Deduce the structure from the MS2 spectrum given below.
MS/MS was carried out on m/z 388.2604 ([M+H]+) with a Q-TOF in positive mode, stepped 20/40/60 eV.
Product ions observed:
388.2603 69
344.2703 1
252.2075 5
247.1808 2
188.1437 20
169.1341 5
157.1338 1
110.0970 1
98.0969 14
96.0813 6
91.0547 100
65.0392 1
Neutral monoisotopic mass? 387.2522. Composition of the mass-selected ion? C22H34N3O3+. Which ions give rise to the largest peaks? 252.2075 C14H26N3O+, 188.1437 C13H18N+, 169.1341 C9H17N2O+, 98.0969 C6H12N+, 96.0813 C6H10N+, 91.0547 C7H7+. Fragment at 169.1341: C9H17N2O+. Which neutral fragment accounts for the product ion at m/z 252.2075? C8H8O2. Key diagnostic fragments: 91.0547 = benzyl/tropylium. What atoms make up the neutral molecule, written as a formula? C22H33N3O3. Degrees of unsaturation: 8. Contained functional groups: amide, tertiary amine, carbamate, benzene ring, piperidine. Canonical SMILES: CC(=O)NCC1CCN(CC2CCN(C(=O)OCc3ccccc3)CC2)CC1.
